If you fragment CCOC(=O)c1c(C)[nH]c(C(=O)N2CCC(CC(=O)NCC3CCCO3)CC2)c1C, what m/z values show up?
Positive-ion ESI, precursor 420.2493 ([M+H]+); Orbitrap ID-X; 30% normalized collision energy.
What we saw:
**tall (> 30 %)** 126.091 [C7H12NO+]; 227.176 [C12H23N2O2+]
**short (≤ 5 %)** 102.091 [C5H12NO+]; 253.154 [C13H21N2O3+]
